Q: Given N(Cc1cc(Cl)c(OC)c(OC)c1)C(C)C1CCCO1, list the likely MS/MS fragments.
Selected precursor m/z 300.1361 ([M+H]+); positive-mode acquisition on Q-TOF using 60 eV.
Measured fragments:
#mz	abundance
77.0394	71
92.0264	34
105.0342	23
107.0502	37
120.0215	38
140.0033	24
141.0113	100
185.0378	23
Ion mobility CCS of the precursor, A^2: 172.3
